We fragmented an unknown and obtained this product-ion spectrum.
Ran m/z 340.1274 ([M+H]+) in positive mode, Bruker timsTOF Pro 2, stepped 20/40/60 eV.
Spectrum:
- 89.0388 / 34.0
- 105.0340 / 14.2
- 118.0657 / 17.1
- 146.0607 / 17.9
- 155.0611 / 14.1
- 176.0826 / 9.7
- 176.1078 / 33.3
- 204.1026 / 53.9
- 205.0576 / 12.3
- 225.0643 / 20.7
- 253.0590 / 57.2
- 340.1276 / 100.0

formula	C16H16F3N3O2
name	[1-(4-{[3-(trifluoromethyl)-1H-pyrazol-1-yl]methyl}benzoyl)azetidin-3-yl]methanol
smiles	O=C(c1ccc(Cn2ccc(C(F)(F)F)n2)cc1)N1CC(CO)C1
